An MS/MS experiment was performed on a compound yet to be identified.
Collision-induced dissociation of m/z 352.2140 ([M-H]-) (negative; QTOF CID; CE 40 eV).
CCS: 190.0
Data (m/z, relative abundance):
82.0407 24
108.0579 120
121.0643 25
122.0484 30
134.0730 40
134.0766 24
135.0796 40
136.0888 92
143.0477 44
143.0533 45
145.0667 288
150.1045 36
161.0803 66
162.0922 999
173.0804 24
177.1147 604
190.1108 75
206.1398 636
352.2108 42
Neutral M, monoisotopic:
353.2216
Formula, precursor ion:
C20H26N5O-
Fragment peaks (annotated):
206.1398 C10H16N5-, 177.1147 C9H13N4-, 162.0922 C10H12NO-, 161.0803 C8H9N4-, 143.0477 C10H7O-
Label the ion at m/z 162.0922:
C10H12NO-
Which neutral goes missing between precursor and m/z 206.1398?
C10H10O
Give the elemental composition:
C20H27N5O
In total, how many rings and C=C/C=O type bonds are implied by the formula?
10
Substructure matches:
amide, tertiary amine, benzene ring, pyrrolidine
Connectivity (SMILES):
N1(C(=O)CCc2ccccc2C)CC2(CN(C)CC2c2nnc(C)[nH]2)C1
